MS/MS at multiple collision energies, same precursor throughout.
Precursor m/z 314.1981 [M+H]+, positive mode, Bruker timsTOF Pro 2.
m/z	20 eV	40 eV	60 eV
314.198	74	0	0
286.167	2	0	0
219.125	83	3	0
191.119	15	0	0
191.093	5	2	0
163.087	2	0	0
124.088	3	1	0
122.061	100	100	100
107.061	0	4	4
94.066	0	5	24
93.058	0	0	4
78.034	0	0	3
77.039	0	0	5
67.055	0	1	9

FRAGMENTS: 219.125 C11H15N4O+, 191.119 C11H15N2O+, 122.061 C7H8NO+, 94.066 C6H8N+
FORMULA: C17H23N5O
SMILES: Cc1ccc(C(=O)N2CCC(N(C)Cc3ncccn3)C2)n1C
